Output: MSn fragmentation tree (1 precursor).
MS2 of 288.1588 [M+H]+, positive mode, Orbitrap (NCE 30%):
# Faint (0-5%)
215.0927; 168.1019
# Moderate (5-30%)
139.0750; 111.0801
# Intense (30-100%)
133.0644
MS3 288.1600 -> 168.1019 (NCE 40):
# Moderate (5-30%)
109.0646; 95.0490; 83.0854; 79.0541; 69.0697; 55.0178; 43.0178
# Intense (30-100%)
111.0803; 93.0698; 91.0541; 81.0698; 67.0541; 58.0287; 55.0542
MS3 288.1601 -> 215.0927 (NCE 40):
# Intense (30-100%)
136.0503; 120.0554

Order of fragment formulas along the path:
C17H22NO3+ -(C8H8O)-> C9H14NO2+
C17H22NO3+ -(C4H9O)-> C13H13NO2+
{"formula": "C17H21NO3", "smiles": "O=C(NCc1cccc2c1OCC2)C12CCCC1OCC2"}
